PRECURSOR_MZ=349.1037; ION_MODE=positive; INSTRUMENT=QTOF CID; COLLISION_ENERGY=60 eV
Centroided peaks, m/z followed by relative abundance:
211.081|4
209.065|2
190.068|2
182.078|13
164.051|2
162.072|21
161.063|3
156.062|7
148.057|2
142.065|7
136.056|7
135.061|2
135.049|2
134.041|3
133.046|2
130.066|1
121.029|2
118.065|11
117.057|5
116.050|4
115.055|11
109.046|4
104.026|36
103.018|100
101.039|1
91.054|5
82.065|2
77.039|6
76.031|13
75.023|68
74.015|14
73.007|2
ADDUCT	[M+H]+
FORMULA	C14H18F2N2O4S
SMILES	CC(O)CNS(=O)(=O)c1ccc(C(=O)N2CC(F)C(F)C2)cc1
